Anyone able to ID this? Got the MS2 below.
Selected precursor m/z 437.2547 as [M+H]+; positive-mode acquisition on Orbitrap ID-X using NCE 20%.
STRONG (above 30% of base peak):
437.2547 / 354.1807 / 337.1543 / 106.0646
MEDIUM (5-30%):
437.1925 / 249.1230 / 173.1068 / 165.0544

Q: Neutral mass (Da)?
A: 436.2474
Q: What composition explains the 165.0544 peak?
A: C9H9O3+
Q: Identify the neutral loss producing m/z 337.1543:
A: C5H12N2
Q: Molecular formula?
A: C25H32N4O3
Q: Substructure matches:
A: amide; methoxy; secondary amine; benzene ring; pyrrolidine
Q: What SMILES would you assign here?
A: COc1cccc(C(=O)N2CCC3(C2)NCc2ccccc2N=C3NC(C)(C)C)c1OC
